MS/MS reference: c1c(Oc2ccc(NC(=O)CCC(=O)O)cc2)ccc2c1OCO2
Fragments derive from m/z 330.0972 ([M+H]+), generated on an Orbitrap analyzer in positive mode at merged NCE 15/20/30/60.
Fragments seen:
# >30%
312.0869 137.0231 230.0813
# 5-30%
108.0441 105.0697 330.0971 107.0124 190.0499
